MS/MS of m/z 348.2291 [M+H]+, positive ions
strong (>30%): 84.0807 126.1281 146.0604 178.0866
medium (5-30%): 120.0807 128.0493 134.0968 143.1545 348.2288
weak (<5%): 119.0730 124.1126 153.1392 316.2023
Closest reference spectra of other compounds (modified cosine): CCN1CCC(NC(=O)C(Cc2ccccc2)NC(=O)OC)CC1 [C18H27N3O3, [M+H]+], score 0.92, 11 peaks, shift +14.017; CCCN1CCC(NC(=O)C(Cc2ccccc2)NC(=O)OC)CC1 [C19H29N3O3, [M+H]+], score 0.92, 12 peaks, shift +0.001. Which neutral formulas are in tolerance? C19H29N3O3 (+2.7 ppm), C16H33N3O3S (-7.0 ppm), C17H28F3N3O (+9.7 ppm); 20 CHNOPSFCl formulas within 10 ppm. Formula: C19H29N3O3. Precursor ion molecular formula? C19H30N3O3+. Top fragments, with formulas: 178.0866 C10H12NO2+; 146.0604 C9H8NO+; 143.1545 C8H19N2+; 134.0968 C9H12N+; 128.0493 C9H6N+; 126.1281 C8H16N+; 120.0807 C8H10N+; 84.0807 C5H10N+. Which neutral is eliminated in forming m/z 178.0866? C9H18N2O. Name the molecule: methyl N-(2-phenyl-1-{[1-(propan-2-yl)piperidin-4-yl]carbamoyl}ethyl)carbamate. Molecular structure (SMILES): COC(=O)NC(Cc1ccccc1)C(=O)NC1CCN(C(C)C)CC1. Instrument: Bruker timsTOF Pro 2. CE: 40 eV. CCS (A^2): 183.3.
